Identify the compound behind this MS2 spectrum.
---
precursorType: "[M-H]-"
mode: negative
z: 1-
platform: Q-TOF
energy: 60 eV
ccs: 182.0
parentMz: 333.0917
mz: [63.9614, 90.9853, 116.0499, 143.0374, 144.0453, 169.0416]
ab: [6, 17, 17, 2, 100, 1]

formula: C16H18N2O4S
smiles: c1cc2cccc(C(=O)N3CCS(=O)(=O)CC(C)C3)c2nc1O
